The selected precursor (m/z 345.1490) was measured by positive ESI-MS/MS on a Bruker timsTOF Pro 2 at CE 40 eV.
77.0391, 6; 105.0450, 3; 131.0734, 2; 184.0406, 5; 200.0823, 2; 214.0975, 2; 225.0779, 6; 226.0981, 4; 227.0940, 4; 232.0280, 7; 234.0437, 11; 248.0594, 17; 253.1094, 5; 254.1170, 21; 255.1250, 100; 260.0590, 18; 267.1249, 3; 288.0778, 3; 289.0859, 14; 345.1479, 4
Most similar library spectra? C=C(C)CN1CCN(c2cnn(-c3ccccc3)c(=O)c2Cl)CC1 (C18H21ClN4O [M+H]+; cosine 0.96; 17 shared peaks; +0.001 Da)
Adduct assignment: [M+Na]+
Calculate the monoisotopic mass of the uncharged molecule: 322.1605
Suggest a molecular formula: C16H20F2N4O
Functional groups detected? amide; tertiary amine; pyridine; piperidine; imidazole
Can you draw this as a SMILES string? Cc1ccn2cc(C(=O)NC3CCN(CC(F)F)CC3)nc2c1
